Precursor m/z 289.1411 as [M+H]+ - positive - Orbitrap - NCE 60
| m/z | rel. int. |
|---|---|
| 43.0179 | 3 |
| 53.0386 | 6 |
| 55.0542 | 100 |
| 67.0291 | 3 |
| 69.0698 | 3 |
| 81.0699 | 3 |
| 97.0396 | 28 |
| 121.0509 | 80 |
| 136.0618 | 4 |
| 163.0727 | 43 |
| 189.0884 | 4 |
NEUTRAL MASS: 288.1335
PRECURSOR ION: C13H17N6O2+
FRAGMENTS: 189.0884 C8H9N6+; 163.0727 C6H7N6+; 121.0509 C5H5N4+; 55.0542 C4H7+; 53.0386 C4H5+; 43.0179 C2H3O+
FORMULA: C13H16N6O2
RDBE: 9
GROUPS: amide; pyrimidine
SMILES: CC(OCC1CC1)C(=O)Nc1ncnn1-c1ncccn1
